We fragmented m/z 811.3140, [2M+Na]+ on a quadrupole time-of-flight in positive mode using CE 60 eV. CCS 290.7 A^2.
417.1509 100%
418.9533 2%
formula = C19H21F3N4O2
precursor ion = C38H42F6N8NaO4+
